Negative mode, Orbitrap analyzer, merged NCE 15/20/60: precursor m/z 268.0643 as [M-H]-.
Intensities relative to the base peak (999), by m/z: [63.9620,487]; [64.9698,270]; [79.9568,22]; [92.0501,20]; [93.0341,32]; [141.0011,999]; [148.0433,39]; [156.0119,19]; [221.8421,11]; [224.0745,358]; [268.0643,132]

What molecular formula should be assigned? C12H15NO4S. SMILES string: c1ccc(S(=O)(=O)N2CCCCC2)c(C(=O)O)c1. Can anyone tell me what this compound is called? 2-(piperidin-1-ylsulfonyl)benzoic acid.
